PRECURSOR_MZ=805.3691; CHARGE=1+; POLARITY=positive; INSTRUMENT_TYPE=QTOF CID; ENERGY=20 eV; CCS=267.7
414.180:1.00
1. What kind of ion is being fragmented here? [2M+Na]+
2. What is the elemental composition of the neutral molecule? C23H25N3O3
